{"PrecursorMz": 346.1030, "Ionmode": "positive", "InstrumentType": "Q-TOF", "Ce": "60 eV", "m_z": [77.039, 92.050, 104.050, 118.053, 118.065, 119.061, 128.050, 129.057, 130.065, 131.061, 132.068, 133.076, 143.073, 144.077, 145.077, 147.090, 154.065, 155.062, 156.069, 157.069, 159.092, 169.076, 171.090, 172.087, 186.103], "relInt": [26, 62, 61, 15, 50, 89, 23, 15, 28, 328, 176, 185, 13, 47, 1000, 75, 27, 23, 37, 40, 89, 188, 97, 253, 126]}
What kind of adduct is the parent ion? [M+H]+. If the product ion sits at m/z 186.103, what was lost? C6H5FO2S. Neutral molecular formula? C17H16FN3O2S. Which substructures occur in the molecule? aniline nitrogen; sulfonamide; benzene ring; pyrazole; aryl fluoride. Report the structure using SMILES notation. Cc1cc(C)n(-c2ccccc2NS(=O)(=O)c2cccc(F)c2)n1.
